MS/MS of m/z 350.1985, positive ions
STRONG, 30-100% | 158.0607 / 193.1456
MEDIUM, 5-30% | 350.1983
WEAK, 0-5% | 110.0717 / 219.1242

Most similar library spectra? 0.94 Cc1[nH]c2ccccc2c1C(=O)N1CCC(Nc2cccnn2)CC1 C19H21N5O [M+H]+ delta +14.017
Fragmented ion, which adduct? [M+H]+
Molecule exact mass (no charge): 349.1903
Neutral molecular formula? C20H23N5O
Best-matching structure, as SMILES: Cc1ccc(NC2CCN(C(=O)c3c(C)[nH]c4ccccc34)CC2)nn1
MS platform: Bruker timsTOF Pro 2
Collision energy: 20 eV
CCS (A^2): 184.2
